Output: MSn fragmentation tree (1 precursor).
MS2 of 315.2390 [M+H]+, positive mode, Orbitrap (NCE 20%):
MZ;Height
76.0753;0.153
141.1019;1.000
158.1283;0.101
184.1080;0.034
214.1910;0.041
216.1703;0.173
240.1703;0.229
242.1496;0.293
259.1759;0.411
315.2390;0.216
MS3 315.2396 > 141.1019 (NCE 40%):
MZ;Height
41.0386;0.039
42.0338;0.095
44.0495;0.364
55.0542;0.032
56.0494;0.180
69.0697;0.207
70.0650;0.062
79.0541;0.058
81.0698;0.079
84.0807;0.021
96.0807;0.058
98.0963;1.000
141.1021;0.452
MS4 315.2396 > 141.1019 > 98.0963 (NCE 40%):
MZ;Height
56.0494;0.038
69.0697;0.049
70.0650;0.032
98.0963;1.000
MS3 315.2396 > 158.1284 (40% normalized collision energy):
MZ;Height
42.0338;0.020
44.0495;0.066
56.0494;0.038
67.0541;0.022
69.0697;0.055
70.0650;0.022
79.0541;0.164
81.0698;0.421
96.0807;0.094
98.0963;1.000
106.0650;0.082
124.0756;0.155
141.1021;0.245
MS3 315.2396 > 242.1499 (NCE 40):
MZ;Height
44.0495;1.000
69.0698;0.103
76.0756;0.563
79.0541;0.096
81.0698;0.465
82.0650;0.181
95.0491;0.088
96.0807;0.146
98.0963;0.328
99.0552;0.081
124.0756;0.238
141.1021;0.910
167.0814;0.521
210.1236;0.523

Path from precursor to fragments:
C15H31N4O3+ -(C8H18N2O2)-> C7H13N2O+ -(CHNO)-> C6H12N+
C15H31N4O3+ -(C8H15NO2)-> C7H16N3O+
C15H31N4O3+ -(C4H11N)-> C11H20N3O3+
FORMULA: C15H30N4O3
SMILES: COCCNC(=O)NCC1CCN(C(=O)NC(C)(C)C)CC1
